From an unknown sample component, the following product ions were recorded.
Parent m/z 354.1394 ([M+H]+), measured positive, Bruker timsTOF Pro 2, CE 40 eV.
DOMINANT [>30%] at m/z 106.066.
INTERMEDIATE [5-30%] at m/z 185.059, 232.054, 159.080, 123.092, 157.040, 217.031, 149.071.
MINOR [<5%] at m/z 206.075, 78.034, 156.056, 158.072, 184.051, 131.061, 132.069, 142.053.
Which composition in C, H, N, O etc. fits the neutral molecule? C18H19N5OS. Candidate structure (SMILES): CSc1cnn(-c2ccccc2)c1NC(=O)NC(C)c1ccccn1.
